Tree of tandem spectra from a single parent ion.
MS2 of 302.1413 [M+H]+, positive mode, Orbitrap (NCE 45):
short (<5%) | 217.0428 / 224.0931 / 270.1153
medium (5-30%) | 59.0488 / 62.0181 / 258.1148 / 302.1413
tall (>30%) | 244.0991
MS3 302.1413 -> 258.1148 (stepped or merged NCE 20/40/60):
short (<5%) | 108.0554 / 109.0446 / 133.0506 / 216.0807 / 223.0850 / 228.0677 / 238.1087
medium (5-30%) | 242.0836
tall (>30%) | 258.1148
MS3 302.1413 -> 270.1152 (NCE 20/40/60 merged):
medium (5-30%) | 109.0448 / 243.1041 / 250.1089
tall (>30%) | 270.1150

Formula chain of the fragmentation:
C15H17FN5O+ -(C2H4O)-> C13H13FN5+
C15H17FN5O+ -(CH4O)-> C14H13FN5+
{"formula": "C15H16FN5O", "smiles": "COCCn1cnc2c(Nc3cc(F)ccc3C)ncnc21", "name": "N-(5-fluoro-2-methylphenyl)-9-(2-methoxyethyl)-9H-purin-6-amine"}
